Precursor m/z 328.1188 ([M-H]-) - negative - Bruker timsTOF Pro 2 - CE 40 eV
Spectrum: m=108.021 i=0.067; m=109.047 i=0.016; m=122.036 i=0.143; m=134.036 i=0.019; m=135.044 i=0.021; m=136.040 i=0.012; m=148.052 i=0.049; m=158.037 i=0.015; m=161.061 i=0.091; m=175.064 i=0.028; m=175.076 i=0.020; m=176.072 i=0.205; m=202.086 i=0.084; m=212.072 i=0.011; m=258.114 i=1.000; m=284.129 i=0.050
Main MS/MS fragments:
284.129 C17H18NO3-, 258.114 C15H16NO3-, 202.086 C12H12NO2-, 176.072 C10H10NO2-, 161.061 C10H9O2-, 148.052 C9H8O2-, 122.036 C7H6O2-, 108.021 C6H4O2-
Suggest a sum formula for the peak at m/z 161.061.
C10H9O2-
Molecular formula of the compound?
C18H19NO5
Number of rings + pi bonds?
10
Does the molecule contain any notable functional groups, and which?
carboxylic acid; tertiary amine; benzene ring; pyrrolidine; furan
2D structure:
O=C(O)c1occc1CN1CCCC1c1cccc2c1OCCO2
